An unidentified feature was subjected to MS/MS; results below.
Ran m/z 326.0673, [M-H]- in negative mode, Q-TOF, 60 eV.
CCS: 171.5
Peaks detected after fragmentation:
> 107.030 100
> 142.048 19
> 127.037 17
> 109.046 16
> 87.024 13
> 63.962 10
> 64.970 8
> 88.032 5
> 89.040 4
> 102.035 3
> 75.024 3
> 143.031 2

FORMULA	C15H15F2NO3S
SMILES	c1c(CO)cccc1CNS(=O)(=O)c1cc(F)c(C)cc1F
